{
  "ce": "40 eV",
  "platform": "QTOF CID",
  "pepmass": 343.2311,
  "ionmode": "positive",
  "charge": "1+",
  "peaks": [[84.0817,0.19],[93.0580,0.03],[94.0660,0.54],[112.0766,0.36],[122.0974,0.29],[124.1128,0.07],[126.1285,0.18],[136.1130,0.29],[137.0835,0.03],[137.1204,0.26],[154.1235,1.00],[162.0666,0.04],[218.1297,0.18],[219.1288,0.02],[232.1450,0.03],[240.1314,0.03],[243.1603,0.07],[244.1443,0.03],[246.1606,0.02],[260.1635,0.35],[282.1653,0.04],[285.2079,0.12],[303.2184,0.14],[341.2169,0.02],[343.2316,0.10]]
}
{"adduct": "[M+H]+", "formula": "C17H28F2N4O", "smiles": "CC(C)Cn1cc(NC(=O)C2CCN(C(C)C)CC2)c(C(F)F)n1"}
